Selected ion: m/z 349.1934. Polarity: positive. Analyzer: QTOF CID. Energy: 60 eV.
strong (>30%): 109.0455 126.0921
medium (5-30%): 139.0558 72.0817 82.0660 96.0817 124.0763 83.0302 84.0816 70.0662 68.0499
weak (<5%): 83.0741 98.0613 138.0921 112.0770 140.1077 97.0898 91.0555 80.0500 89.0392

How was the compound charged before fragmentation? [M+H]+. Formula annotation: C19H25FN2O3. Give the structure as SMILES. C(Oc1cc(F)ccc1C)C(=O)N1CCC(C(=O)N2CCCC2)CC1.
